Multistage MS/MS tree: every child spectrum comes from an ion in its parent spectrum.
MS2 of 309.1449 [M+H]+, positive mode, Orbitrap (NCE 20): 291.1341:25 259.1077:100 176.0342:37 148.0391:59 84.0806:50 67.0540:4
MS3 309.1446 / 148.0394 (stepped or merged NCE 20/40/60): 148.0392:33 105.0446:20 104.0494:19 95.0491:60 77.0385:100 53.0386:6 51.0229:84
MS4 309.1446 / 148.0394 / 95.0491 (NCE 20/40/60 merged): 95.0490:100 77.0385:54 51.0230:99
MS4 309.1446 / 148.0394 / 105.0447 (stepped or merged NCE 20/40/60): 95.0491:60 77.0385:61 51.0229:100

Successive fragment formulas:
C15H21N2O5+, minus C7H15NO3 gives C8H6NO2+
Q: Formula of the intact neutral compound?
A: C15H20N2O5
Q: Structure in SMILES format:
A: C(C)(O)(CCOC)CNC(=O)Cn1c(=O)oc2ccccc21
